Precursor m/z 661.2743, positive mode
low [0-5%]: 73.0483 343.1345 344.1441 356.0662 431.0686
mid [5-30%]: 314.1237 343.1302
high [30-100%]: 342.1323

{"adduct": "[2M+Na]+", "formula": "C18H17N5O", "fragments": "342.1323 C18H17N5NaO+", "smiles": "Cc1cccc2c1N(C(=O)Cc1ccc(-n3cnnn3)cc1)CC2", "instrument": "Bruker timsTOF Pro 2", "collision_energy": "stepped 20/40/60 eV", "ccs": "235.5"}
